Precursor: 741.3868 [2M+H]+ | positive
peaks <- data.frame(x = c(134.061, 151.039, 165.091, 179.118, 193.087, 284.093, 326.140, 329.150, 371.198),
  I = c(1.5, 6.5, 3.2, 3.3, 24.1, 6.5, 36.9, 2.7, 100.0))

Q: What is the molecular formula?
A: C21H26N2O4
Q: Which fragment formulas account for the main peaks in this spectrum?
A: 371.198 C21H27N2O4+; 326.140 C19H20NO4+; 284.093 C16H14NO4+; 193.087 C11H13O3+; 151.039 C8H7O3+
Q: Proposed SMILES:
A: CCCOc1cc(OC)ccc1C(=O)Nc1cc(C(=O)NCC)ccc1C
Q: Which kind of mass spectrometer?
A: Bruker timsTOF Pro 2
Q: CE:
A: 20/40/60 eV combined
Q: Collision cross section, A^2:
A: 264.4
